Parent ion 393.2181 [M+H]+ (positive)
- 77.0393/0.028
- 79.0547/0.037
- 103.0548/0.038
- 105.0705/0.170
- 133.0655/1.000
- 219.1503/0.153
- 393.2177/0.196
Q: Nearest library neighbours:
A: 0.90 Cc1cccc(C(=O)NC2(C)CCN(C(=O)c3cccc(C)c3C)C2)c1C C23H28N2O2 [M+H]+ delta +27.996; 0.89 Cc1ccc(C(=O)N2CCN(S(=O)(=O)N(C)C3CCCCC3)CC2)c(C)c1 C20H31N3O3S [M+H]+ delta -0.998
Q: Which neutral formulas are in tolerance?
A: C24H28N2O3 (+2.1 ppm), C21H29F5O (-7.7 ppm), C20H24N8O (+9.0 ppm); 62 CHNOPSFCl formulas within 10 ppm
Q: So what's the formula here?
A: C24H28N2O3
Q: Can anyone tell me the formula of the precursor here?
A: C24H29N2O3+
Q: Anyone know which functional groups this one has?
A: amide; benzene ring; piperazine
Q: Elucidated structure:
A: CCc1ccc(C(=O)N2CCN(C(=O)CC3CCOc4ccccc43)CC2)cc1
Q: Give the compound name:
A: 2-(3,4-dihydro-2H-1-benzopyran-4-yl)-1-[4-(4-ethylbenzoyl)piperazin-1-yl]ethan-1-one
Q: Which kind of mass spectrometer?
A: Bruker timsTOF Pro 2
Q: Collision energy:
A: stepped 20/40/60 eV
Q: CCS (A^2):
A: 196.8
